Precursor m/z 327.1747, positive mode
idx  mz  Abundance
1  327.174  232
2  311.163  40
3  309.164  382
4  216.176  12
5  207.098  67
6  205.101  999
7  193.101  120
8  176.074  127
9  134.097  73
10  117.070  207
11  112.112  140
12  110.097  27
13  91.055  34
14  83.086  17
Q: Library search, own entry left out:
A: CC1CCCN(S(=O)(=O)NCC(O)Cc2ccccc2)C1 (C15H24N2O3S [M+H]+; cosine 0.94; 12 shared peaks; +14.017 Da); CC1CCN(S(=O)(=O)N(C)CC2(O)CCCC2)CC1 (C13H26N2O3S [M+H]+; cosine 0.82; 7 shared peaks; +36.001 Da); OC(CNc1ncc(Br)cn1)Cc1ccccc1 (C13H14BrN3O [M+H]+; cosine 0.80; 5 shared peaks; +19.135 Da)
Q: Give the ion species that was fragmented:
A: [M+H]+
Q: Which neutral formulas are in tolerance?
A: C16H26N2O3S (+3.1 ppm), C14H23FN6S (-4.5 ppm), C18H24F2O3 (-5.9 ppm), C13H24F2N2O5 (+6.4 ppm); 37 CHNOPSFCl formulas within 10 ppm
Q: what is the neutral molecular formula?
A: C16H26N2O3S
Q: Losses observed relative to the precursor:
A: H2O (water) to 309.164
Q: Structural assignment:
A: CC1CC(C)CN(S(=O)(=O)NCC(O)Cc2ccccc2)C1
Q: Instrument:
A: Bruker timsTOF Pro 2
Q: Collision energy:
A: 20 eV
Q: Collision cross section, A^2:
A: 173.4
